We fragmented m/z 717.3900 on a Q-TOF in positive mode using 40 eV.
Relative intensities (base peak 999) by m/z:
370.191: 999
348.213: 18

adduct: [2M+Na]+
neutral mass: 347.2009
formula: C19H26FN3O2
